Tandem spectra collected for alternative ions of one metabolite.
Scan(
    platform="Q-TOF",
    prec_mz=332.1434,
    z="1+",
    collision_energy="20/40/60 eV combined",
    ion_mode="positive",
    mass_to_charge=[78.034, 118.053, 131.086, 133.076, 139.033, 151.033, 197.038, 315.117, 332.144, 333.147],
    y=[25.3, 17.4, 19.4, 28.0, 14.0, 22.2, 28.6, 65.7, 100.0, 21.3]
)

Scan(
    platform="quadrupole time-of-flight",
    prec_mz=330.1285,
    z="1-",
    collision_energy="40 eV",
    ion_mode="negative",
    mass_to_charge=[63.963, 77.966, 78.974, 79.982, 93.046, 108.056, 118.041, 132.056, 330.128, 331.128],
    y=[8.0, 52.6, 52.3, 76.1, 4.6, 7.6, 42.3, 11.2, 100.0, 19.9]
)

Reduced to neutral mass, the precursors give 331.1361 from 332.1434 as [M+H]+, 331.1358 from 330.1285 as [M-H]-.
Give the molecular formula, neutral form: C17H21N3O2S. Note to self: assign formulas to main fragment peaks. from the [M-H]- precursor, 93.046 C5H5N2-; 79.982 H2NO2S-; 78.974 HNO2S-; 77.966 NO2S-; 63.963 O2S-. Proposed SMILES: Cc1ccccc1C1CCN(c2ncccc2S(N)(=O)=O)CC1.
